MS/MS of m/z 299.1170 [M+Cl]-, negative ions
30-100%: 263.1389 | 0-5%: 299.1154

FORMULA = C14H20N2O3
CLASS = Benzenoids > Benzene and substituted derivatives
NP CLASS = Amino acids and Peptides; Small peptides; Dipeptides
SMILES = O=C(CCCCCCC(=O)Nc1ccccc1)NO
NAME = Vorinostat
REPORTED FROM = Humicola fuscoatra
INSTRUMENT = Orbitrap ID-X
COLLISION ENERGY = 15% (normalized)
